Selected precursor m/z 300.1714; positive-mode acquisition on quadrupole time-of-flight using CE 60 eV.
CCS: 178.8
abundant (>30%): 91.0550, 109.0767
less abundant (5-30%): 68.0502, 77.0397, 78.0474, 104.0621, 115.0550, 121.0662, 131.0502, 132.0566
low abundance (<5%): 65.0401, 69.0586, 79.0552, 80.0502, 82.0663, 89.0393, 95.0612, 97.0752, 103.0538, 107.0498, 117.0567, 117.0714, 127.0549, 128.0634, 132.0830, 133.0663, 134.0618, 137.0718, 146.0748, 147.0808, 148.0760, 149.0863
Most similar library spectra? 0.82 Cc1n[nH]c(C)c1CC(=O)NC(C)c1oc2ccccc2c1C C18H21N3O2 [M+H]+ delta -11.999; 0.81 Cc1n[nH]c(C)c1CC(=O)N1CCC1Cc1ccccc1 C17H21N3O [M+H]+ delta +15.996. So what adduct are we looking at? [M+H]+. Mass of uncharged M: 299.1634. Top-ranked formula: C17H21N3O2. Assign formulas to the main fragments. 132.0566 C7H6N3+, 131.0502 C9H7O+, 121.0662 C8H9O+, 115.0550 C9H7+, 109.0767 C6H9N2+, 91.0550 C7H7+, 78.0474 C6H6+, 68.0502 C4H6N+. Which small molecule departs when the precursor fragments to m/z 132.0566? C10H16O2. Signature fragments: 91.0550 = benzyl/tropylium; 77.0397 = phenyl. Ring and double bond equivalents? 9. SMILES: COc1cccc(C2CC2NC(=O)Cc2c(C)n[nH]c2C)c1.
